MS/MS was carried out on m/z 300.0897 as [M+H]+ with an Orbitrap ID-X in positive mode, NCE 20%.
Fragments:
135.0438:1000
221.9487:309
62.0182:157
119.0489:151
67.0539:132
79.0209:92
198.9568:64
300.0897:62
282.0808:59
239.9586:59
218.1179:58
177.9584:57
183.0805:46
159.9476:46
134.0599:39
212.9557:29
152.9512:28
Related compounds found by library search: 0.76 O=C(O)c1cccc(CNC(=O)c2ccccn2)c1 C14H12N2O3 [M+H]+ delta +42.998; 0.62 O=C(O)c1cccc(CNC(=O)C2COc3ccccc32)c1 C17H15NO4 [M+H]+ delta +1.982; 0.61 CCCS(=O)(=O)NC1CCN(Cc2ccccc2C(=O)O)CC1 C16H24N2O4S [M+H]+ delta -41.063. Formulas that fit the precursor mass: C11H19F2NO2S2 (-0.3 ppm), C13H17NO5S (-1.1 ppm), C9H13F4N5S (-1.2 ppm); 17 CHNOPSFCl formulas within 5 ppm. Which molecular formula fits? C13H17NO5S. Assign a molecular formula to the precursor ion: C13H18NO5S+. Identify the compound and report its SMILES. O=C(O)c1cccc(CNS(=O)(=O)CC2CCCO2)c1.
